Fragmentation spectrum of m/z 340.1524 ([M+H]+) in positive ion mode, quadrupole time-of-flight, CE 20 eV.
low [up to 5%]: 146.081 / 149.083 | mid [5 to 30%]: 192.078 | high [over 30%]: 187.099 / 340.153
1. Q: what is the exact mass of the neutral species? 339.1444
2. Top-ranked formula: C16H17N7O2
3. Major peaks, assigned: 192.078 C9H10N3O2+; 187.099 C10H11N4+
4. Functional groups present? nitro; pyridine; pyrazole
5. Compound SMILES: Cc1cc2c(N3CC(Nc4ncc([N+](=O)[O-])cc4C)C3)nccn2n1
